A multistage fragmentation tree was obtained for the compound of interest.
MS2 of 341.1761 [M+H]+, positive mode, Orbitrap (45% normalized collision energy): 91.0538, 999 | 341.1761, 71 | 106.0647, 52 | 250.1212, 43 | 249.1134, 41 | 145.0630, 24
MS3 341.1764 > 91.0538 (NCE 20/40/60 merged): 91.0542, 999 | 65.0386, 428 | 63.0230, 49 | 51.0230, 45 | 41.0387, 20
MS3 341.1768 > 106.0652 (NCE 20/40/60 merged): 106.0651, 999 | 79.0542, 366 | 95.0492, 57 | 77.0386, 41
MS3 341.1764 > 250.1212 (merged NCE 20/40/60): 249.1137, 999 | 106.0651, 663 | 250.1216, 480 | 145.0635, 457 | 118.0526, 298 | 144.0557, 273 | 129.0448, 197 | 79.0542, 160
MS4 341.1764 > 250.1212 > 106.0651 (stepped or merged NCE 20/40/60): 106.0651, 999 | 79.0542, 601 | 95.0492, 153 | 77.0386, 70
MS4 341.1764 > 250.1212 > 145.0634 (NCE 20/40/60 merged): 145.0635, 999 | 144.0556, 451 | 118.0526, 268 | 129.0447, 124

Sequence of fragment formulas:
C22H21N4+ -(C15H14N4)-> C7H7+
C22H21N4+ -(C15H13N3)-> C7H8N+
C22H21N4+ -(C7H7)-> C15H14N4+ -(C8H6N3)-> C7H8N+
C22H21N4+ -(C7H7)-> C15H14N4+ -(C7H7N)-> C8H7N3+
Formula	C22H20N4
Class	Organoheterocyclic compounds > Diazanaphthalenes > Benzodiazines
Name	DBeQ
Smiles	c1ccccc1CNc1nc(NCc2ccccc2)c2ccccc2n1
